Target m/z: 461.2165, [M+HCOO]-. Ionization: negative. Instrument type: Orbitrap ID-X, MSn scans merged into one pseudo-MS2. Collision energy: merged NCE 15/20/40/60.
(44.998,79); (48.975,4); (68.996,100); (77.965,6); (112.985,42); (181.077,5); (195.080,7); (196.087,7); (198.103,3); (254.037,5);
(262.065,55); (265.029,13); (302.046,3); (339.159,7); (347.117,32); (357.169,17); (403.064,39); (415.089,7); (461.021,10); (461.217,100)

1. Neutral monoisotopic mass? 416.2199
2. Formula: C24H32O6
3. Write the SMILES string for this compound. CC1(C)OC2CC3C4CCC5=CC(=O)C=CC5(C)C4C(O)CC3(C)C2(C(=O)CO)O1
4. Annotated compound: Desonide
